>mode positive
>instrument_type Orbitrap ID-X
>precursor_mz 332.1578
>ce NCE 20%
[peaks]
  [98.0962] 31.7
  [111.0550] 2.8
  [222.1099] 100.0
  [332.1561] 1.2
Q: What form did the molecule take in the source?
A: [M+H]+
Q: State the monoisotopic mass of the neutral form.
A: 331.1508
Q: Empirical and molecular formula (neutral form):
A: C15H20F3N3O2
Q: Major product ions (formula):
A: 222.1099 C10H15F3NO+; 98.0962 C6H12N+
Q: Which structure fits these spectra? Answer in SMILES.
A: Cc1ccc(OCC2CCN(C(=O)CCC(F)(F)F)CC2)nn1
